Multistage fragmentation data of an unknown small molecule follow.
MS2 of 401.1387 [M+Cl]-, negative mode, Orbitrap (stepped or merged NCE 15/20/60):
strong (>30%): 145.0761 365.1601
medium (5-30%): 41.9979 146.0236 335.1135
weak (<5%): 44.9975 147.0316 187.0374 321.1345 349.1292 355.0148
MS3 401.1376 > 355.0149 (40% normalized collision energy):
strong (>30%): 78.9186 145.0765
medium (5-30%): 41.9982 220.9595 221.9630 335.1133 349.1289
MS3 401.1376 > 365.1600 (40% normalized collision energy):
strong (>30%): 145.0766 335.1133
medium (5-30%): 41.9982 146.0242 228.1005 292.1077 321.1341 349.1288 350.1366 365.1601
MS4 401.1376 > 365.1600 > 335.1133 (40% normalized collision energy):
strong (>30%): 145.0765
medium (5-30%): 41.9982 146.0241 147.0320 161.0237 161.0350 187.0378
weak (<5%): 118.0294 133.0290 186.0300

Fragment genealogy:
C20H22ClN4O3- -(H16NO)-> C20H6ClN3O2-
C20H22ClN4O3- -(ClH)-> C20H21N4O3- -(C2H6)-> C18H15N4O3-
Formula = C20H22N4O3
Smiles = COc1ccc(Cc2n[nH]c(Nc3cc(C)cc(C)c3)nc2=O)cc1OC
